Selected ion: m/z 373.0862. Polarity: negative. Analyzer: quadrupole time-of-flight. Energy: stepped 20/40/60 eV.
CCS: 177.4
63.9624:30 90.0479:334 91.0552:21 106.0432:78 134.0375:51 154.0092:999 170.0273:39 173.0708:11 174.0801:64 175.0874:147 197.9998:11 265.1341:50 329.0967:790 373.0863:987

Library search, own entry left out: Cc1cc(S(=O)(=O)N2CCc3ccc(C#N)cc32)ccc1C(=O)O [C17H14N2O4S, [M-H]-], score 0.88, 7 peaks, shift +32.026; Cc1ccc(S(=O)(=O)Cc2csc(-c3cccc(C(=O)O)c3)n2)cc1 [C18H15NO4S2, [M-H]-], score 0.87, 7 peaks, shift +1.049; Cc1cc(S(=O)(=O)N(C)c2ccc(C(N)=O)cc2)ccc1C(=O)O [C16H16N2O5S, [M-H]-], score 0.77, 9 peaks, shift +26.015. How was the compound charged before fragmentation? [M-H]-. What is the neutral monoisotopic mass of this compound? 374.0936. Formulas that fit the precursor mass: C18H18N2O5S (-0.4 ppm), C13H16ClF5N4O (+0.5 ppm), C20H19ClO5 (+3.7 ppm), C11H21ClF5N2O2P (-3.9 ppm), C14H19F4O5P (+7.6 ppm); 149 CHNOPSFCl formulas within 10 ppm. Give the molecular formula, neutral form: C18H18N2O5S. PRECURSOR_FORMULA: C18H17N2O5S-. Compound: 5-[(6-carbamoyl-1,2,3,4-tetrahydroquinolin-1-yl)sulfonyl]-2-methylbenzoic acid. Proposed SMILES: Cc1ccc(S(=O)(=O)N2CCCc3cc(C(N)=O)ccc32)cc1C(=O)O.
